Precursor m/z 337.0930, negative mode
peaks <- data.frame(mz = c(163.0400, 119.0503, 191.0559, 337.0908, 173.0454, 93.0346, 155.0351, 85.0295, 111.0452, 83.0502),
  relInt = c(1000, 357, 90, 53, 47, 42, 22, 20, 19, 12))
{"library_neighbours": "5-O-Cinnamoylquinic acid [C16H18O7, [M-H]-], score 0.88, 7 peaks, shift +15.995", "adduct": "[M-H]-", "candidate_formulas": "C16H18O8 (+0.3 ppm), C10H19F4N2O4P (-4.7 ppm), C14H24Cl2N2OS (+4.8 ppm), C20H16ClFN2 (+4.9 ppm); 43 CHNOPSFCl formulas within 5 ppm", "formula": "C16H18O8", "precursor_ion": "C16H17O8-", "smiles": "c1cc(C=CC(=O)OC2CC(O)(C(=O)O)CC(O)C2O)ccc1O", "name": "3-p-coumaroylquinic acid", "instrument": "Orbitrap ID-X", "collision_energy": "stepped or merged NCE 20/30/60"}
